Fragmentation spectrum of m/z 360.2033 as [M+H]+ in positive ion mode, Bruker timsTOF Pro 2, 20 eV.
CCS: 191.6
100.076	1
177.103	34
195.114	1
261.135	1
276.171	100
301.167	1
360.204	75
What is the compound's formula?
C18H25N5O3
Sum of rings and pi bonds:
9
Proposed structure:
COC1CC(c2nnc(C)o2)N(C(=O)c2cc(C3CCCCC3)n[nH]2)C1
